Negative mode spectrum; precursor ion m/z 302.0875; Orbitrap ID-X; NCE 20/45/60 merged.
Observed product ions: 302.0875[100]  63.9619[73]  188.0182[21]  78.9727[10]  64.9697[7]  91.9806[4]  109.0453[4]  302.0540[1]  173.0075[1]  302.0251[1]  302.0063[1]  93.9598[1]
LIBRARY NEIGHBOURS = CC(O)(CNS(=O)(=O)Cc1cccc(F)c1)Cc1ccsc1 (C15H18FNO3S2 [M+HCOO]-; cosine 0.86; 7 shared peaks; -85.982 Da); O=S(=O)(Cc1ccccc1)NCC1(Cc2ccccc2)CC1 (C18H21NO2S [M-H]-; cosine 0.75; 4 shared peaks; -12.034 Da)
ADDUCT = [M-H]-
FORMULA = C13H18FNO4S
SMILES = c1c(F)cccc1CS(=O)(=O)NCC1(O)CCOCC1
